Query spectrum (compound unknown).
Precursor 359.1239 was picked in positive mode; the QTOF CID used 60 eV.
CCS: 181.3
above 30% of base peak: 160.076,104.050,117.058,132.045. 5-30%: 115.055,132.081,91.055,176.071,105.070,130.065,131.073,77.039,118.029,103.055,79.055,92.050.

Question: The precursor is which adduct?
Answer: [M+H]+
Question: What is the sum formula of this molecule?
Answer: C16H20F2N2O3S
Question: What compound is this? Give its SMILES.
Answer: CC1CN(S(=O)(=O)c2ccc(N3CCCC3=O)cc2)CCC1(F)F
